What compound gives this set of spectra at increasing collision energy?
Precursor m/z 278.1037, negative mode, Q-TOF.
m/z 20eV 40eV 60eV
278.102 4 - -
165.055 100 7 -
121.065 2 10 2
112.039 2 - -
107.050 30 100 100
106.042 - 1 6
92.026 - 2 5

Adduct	[M-H]-
Fragments	121.065 C8H9O-, 107.050 C7H7O-
Formula	C14H17NO5
Smiles	Cc1cccc(OCC(=O)N2CCOCC2C(=O)O)c1
